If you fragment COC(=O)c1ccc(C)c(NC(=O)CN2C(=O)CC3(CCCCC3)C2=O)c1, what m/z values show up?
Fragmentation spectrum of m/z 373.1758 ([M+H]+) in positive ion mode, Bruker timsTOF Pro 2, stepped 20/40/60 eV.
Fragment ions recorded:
+++ > 30 % at m/z 95.086 [C7H11+] 152.108 [C9H14NO+] 180.103 [C10H14NO2+] 208.098 [C11H14NO3+] 341.150 [C19H21N2O4+].
++ 5–30 % at m/z 109.101 [C8H13+] 123.081 [C8H11O+] 373.175 [C20H25N2O5+].
